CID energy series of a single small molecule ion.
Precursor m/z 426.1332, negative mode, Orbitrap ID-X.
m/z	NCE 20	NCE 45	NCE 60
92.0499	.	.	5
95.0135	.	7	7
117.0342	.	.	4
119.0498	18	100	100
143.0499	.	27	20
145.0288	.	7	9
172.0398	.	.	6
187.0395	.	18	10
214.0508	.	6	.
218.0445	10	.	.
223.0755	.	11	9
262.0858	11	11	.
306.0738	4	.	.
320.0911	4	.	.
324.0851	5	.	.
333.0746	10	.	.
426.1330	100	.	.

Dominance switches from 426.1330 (C26H20NO5-) to 119.0498 (C8H7O-) across the collision energy range.
- Ion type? [M-H]-
- What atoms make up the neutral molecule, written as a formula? C26H21NO5
- Proposed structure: O=C(C=Cc1ccc(O)cc1)C(C(=O)C=Cc1ccc(O)cc1)C(=O)Nc1ccccc1
- Can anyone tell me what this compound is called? CMC2.24
